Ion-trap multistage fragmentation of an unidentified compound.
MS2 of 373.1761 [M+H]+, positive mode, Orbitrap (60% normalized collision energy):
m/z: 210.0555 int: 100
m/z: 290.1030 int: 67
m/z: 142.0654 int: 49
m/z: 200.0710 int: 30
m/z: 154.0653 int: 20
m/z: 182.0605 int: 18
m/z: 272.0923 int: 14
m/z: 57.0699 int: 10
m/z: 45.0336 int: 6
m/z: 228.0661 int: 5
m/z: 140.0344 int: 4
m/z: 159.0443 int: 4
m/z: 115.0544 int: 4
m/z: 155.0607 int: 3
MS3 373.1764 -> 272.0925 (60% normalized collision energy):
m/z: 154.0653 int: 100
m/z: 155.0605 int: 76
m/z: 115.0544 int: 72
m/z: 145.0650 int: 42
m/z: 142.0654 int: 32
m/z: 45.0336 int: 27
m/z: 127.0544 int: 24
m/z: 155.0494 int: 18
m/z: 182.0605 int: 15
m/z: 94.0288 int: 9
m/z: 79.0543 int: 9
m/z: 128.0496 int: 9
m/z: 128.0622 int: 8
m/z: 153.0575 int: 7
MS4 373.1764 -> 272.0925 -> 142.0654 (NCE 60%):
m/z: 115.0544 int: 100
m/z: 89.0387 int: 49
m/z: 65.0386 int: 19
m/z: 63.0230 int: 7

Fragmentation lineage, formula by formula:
C20H25N2O5+ -(C5H11NO)-> C15H14NO4+
FORMULA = C20H24N2O5
SMILES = CC(C)CC(=O)NCCn1cc(C(=O)O)c(=O)cc1C(O)c1ccccc1
NAME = 3-Pyridinecarboxylic acid, 1,4-dihydro-6-(hydroxyphenylmethyl)-1-[2-[(3-methyl-1-oxobutyl)amino]ethyl]-4-oxo-
